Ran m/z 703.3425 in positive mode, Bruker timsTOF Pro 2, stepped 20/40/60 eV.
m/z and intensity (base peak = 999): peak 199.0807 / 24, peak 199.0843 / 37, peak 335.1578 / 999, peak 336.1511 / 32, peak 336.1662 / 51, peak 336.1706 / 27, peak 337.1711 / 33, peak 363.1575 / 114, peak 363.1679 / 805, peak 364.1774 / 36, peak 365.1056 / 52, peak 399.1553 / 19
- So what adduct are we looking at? [2M+Na]+
- Neutral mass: 340.1760
- Which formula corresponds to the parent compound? C16H20N8O
- Any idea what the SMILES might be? C#CCCC1(CCC(=O)NCc2nnc3ccc(N(C)C)nn23)N=N1
